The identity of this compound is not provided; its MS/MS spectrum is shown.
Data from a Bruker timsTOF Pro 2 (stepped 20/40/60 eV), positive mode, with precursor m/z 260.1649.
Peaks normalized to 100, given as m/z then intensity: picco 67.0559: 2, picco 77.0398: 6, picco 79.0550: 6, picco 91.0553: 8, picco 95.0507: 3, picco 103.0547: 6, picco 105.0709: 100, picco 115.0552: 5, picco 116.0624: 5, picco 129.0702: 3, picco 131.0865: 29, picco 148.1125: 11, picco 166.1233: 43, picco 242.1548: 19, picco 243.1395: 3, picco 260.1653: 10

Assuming [M+H]+, subtracting the adduct gives 260.1649 - 1.0073 = 259.1576 Da for the neutral.
For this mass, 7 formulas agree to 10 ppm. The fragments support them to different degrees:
C16H21NO2 +1.5 ppm, 93%
C13H22FNO3 -2.9 ppm, 76%
C6H19F2N7O2 +3.1 ppm, 79%
C9H18FN7O +7.5 ppm, 85%
C16H21NO2 accounts for m/z 243.1395 as C16H19O2+, something the runner-up C9H18FN7O cannot do.
Formula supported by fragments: C16H21NO2, +1.5 ppm, RDBE 7.
Can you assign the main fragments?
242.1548 C16H20NO+, loss of water (H2O)
166.1233 C10H16NO+, loss of C6H6O
148.1125 C10H14N+, loss of C6H8O2
131.0865 C10H11+, loss of C6H11NO2
105.0709 C8H9+, loss of C8H13NO2
103.0547 C8H7+, loss of C8H15NO2
91.0553 C7H7+, loss of C9H15NO2; benzyl/tropylium
79.0550 C6H7+, loss of C10H15NO2
77.0398 C6H5+, loss of C10H17NO2; phenyl
Fragment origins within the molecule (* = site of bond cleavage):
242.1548 *CC(Cc1ccc(C)cc1)NC(=O)C1CC=CC1
166.1233 *NC(CO)Cc1ccc(C)cc1
148.1125 *CC(Cc1ccc(C)cc1)N*
131.0865 *CC(*)Cc1ccc(C)cc1
Assigned: N-[1-hydroxy-3-(4-methylphenyl)propan-2-yl]cyclopent-3-ene-1-carboxamide / C16H21NO2 / Cc1ccc(CC(CO)NC(=O)C2CC=CC2)cc1
